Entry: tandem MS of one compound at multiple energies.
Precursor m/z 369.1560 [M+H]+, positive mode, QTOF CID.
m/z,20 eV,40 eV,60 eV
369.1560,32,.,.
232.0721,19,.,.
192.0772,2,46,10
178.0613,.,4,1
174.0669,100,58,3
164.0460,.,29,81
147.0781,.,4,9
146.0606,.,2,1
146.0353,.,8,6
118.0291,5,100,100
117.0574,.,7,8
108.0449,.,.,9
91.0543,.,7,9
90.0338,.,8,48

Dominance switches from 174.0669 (C9H8N3O+) to 118.0291 (C7H4NO+) across the collision energy range.
Formula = C19H20N4O4
Smiles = c12cc(C(=O)OCC(=O)Nc3cc(C)ccc3OC)ccc1n(CC)nn2
Name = [(2-methoxy-5-methylphenyl)carbamoyl]methyl 1-ethyl-1H-1,2,3-benzotriazole-5-carboxylate
